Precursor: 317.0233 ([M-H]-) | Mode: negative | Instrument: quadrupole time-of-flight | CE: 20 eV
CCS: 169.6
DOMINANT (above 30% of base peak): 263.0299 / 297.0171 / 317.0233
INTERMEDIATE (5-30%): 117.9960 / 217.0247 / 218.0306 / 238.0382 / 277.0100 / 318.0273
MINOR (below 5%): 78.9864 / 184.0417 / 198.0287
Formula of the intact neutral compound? C12H12F2N2O2S2. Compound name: 2,6-difluoro-N-{[2-(methanesulfonylmethyl)-1,3-thiazol-4-yl]methyl}aniline. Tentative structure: CS(=O)(=O)Cc1nc(CNc2c(F)cccc2F)cs1.
